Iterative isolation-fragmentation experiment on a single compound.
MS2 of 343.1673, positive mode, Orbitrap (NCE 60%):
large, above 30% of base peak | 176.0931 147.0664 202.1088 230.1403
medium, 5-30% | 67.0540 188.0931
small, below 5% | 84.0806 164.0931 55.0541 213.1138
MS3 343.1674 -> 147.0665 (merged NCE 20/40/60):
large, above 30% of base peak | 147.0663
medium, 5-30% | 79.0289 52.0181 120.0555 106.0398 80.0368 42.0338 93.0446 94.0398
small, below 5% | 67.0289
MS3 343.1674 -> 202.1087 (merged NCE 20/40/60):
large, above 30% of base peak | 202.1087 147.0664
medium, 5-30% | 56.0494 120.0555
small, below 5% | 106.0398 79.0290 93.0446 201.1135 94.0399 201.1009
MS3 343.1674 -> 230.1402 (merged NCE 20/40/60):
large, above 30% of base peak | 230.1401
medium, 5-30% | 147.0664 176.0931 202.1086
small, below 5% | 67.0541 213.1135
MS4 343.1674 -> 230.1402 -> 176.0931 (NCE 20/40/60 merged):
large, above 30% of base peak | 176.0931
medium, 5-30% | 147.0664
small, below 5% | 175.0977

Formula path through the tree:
C17H20FN6O+ -(C10H13FN2O)-> C7H7N4+
C17H20FN6O+ -(C7H8FNO)-> C10H12N5+
C17H20FN6O+ -(C5H4FNO)-> C12H16N5+ -(C4H6)-> C8H10N5+
1. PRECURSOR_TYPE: [M+H]+
2. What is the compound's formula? C17H19FN6O
3. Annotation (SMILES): Cc1nc(N2CCC(COc3ccc(F)cn3)C2)c2cnn(C)c2n1
